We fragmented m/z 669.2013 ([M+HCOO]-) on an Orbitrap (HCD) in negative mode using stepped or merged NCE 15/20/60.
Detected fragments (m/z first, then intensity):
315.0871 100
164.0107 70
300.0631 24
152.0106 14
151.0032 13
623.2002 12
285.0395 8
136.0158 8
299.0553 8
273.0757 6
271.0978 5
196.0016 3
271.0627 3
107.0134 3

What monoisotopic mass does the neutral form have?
624.2054
Provide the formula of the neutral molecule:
C29H36O15
What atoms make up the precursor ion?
C30H37O17-
Interpreted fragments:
315.0871 C17H15O6-, 300.0631 C16H12O6-, 164.0107 C8H4O4-
What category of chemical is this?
Phenylpropanoids and polyketides > Flavonoids
Q: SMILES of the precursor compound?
COc1ccc(C2CC(=O)c3c(O)cc(OC4OC(COC5OC(C)C(O)C(O)C5O)C(O)C(O)C4O)cc3O2)cc1OC
Compound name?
Methyl hesperidin
